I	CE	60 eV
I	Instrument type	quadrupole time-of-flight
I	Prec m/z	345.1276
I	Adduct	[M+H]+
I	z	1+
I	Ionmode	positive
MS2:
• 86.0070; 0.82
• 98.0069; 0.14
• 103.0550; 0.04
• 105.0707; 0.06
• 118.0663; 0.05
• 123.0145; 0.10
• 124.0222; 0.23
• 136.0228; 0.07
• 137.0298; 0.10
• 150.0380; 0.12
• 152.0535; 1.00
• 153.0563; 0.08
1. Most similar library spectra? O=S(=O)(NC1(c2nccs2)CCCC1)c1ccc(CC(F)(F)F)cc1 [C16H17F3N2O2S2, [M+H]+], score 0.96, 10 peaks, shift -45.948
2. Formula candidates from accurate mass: C16H14F2N6O (+1.8 ppm), C18H20N2O3S (+2.5 ppm), C11H23ClFN4O3P (+6.7 ppm); 81 CHNOPSFCl formulas within 10 ppm
3. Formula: C18H20N2O3S
4. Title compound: 4-(2-{[1-(1,3-thiazol-2-yl)cyclopentyl]carbamoyl}ethyl)benzoic acid
5. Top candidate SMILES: O=C(CCc1ccc(C(=O)O)cc1)NC1(c2nccs2)CCCC1
